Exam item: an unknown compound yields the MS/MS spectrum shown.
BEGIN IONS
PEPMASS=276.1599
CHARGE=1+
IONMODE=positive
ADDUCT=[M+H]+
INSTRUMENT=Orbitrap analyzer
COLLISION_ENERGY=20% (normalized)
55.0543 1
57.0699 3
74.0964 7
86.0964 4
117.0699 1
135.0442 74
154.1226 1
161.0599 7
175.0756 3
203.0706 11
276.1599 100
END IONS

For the [M+H]+ case the neutral comes to 276.1599 - 1.0073 = 275.1526 Da.
Mass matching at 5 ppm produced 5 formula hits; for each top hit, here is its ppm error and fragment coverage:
C9H21N7OS -0.7 ppm, 15%
C16H21NO3 +1.7 ppm, 100%
C14H23F2NS +2.5 ppm, 24%
C14H23F2NS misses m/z 135.0442; C16H21NO3 gets it as C8H7O2+.
C16H21NO3 explains the most fragment signal, so it is taken as the formula (+1.7 ppm, 7 rings plus double bonds).
The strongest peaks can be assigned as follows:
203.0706 C12H11O3+, loss of C4H11N
161.0599 C10H9O2+, loss of C6H13NO
135.0442 C8H7O2+, loss of C8H15NO; methylenedioxybenzyl or methoxybenzoyl
86.0964 C5H12N+, loss of C11H10O3
74.0964 C4H12N+, loss of C12H10O3
Fragments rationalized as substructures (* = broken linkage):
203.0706 *C(=O)C=CCCc1ccc2c(c1)OCO2
135.0442 *Cc1ccc2c(c1)OCO2
74.0964 *NCC(C)C
Pretty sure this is 4,5-Dihydropiperlonguminine, C16H21NO3, SMILES C(C=CC(=O)NCC(C)C)Cc1ccc2c(c1)OCO2.
